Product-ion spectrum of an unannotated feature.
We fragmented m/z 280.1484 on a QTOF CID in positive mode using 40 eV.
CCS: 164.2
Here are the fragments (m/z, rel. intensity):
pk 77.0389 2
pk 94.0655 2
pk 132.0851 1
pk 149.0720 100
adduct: [M+H]+
formula: C14H21N3OS
rdbe: 6
smiles: CC1CN(C(=O)c2[nH]nc3c2CCCC3)CC(C)S1
